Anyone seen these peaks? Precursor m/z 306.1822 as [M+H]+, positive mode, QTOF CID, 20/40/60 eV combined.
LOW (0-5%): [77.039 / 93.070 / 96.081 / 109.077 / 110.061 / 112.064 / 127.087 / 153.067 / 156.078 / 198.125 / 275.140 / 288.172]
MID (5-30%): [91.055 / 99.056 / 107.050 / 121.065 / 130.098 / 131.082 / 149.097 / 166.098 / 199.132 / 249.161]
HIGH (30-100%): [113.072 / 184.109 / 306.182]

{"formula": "C16H23N3O3", "smiles": "CCC(Oc1ccccc1C)C(=O)N1CC(NC(=O)NC)C1", "name": "3-methyl-1-{1-[2-(2-methylphenoxy)butanoyl]azetidin-3-yl}urea"}
